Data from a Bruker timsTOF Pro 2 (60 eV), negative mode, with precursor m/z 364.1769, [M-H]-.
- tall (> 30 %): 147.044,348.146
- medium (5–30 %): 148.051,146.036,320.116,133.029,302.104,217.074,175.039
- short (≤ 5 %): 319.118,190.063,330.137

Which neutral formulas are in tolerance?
C15H23F4N5O (+0.8 ppm), C19H27NO6 (+0.9 ppm), C20H23N5O2 (-2.7 ppm), C13H28N5O5P (+3.8 ppm), C14H25F2N5O4 (-9.0 ppm); 41 CHNOPSFCl formulas within 10 ppm
Which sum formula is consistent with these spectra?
C20H23N5O2
Ion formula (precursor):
C20H22N5O2-
Inferred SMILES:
CN(C)c1cccc(C2CCCN2C(=O)c2cnc3c(cnn3C)c2O)c1
